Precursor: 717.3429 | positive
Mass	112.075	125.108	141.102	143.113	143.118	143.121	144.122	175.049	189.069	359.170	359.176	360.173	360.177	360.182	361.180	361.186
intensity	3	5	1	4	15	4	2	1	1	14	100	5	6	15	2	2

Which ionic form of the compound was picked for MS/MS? [2M+H]+
Top-ranked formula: C20H23FN2O3
What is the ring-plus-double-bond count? 10
Report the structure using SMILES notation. CNC(=O)C1CCN(C(=O)CCc2ccc(-c3ccccc3F)o2)CC1
Instrument: Bruker timsTOF Pro 2
Collision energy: 40 eV
